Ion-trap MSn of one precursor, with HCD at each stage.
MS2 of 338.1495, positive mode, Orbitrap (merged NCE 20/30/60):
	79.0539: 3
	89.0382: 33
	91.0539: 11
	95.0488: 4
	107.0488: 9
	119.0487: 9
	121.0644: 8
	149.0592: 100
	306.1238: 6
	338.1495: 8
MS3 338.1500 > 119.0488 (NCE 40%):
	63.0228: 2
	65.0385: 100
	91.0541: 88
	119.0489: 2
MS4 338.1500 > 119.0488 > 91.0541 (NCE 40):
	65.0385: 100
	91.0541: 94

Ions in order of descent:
C19H20N3O3+ -(C11H13N3O2)-> C8H7O+ -(CO)-> C7H7+
1. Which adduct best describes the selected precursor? [M+H]+
2. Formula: C19H19N3O3
3. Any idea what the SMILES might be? COCc1cccc(C(=O)N(C)Cc2nc(=O)c3ccccc3[nH]2)c1
